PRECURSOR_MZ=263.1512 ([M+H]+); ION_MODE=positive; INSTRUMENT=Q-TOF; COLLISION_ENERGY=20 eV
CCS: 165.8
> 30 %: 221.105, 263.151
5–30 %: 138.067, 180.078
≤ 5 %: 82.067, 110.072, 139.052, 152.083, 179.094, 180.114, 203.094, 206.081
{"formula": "C13H18N4O2", "smiles": "Cc1c(NC(=O)c2cc(C)on2)c(C)nn1C(C)C"}
